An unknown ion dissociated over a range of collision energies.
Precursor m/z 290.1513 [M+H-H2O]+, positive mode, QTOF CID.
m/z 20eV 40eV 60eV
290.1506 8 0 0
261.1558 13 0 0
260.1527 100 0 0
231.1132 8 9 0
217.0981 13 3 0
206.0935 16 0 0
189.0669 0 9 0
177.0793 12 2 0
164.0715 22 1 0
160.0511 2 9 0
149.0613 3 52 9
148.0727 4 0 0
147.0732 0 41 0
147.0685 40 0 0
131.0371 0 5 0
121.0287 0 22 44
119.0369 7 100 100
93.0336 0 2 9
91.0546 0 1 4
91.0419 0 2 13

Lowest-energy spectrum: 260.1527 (C15H20N2O2+) on top. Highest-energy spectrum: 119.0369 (C7H5NO+) on top.
Question: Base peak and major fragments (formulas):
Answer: 260.1527 C15H20N2O2+; 217.0981 C12H13N2O2+; 206.0935 C10H12N3O2+; 177.0793 C10H11NO2+; 164.0715 C9H10NO2+; 147.0685 C9H9NO+; 121.0287 C7H5O2+; 119.0369 C7H5NO+
Question: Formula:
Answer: C15H21N3O4
Question: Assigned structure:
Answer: c1(=O)cc(O)cc(C)n1CC(=O)N1CC2OCCN(C)C2C1
